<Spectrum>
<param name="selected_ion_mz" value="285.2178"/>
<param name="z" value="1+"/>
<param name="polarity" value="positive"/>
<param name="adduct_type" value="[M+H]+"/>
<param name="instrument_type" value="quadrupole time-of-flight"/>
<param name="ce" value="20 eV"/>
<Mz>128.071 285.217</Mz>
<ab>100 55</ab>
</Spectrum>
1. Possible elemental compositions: C15H28N2O3 (+1.9 ppm), C13H25FN6 (-6.9 ppm), C8H25FN8O2 (+7.3 ppm); 4 CHNOPSFCl formulas within 10 ppm
2. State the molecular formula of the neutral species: C15H28N2O3
3. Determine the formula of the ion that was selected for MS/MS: C15H29N2O3+
4. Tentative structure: N1(CC(=O)N(CC(C)C)CC(C)C)CCC(C(=O)O)C1
